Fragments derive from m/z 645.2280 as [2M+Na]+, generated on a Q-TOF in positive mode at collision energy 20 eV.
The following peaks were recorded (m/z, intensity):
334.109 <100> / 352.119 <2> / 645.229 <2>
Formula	C15H21NO4S
Fragments	334.109 C15H21NNaO4S+
